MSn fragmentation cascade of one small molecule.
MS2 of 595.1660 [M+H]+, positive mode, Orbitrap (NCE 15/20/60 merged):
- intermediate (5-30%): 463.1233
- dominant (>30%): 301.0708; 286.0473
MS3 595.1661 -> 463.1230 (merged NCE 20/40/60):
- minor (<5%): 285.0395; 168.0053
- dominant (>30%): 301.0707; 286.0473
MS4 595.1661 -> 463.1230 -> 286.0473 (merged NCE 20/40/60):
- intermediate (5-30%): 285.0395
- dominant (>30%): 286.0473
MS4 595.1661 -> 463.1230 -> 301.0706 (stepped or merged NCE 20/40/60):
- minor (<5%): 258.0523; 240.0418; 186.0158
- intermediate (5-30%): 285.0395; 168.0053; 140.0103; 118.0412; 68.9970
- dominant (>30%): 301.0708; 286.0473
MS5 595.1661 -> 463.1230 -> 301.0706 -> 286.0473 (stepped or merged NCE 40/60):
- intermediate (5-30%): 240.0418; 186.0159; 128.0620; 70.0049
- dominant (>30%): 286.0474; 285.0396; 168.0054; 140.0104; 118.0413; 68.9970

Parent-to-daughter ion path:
C27H31O15+ -(C5H8O4)-> C22H23O11+ -(C7H13O5)-> C15H10O6+
C27H31O15+ -(C5H8O4)-> C22H23O11+ -(C6H10O5)-> C16H13O6+ -(CH3)-> C15H10O6+
formula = C27H30O15
np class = Shikimates and Phenylpropanoids > Isoflavonoids > Isoflavones
smiles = COc1c(OC2OC(COC3OCC(O)C(O)C3O)C(O)C(O)C2O)cc2occ(-c3ccc(O)cc3)c(=O)c2c1O
name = Tectorigenin 7-O-xylosylglucoside
main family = Fabaceae
